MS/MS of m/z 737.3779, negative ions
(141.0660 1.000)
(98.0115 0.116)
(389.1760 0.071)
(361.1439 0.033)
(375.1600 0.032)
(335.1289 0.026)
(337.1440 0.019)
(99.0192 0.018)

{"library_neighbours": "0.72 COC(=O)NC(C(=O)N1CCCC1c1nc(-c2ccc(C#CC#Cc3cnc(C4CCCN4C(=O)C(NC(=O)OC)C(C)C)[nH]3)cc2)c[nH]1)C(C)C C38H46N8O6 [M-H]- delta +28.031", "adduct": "[M-H]-", "neutral_mass": "738.3853", "formula": "C40H50N8O6", "smiles": "COC(=O)NC(C(=O)N1CCCC1c1ncc(-c2ccc(-c3ccc(-c4cnc(C5CCCN5C(=O)C(NC(=O)OC)C(C)C)[nH]4)cc3)cc2)[nH]1)C(C)C", "name": "Daclatasvir", "instrument": "Orbitrap ID-X", "collision_energy": "NCE 60"}
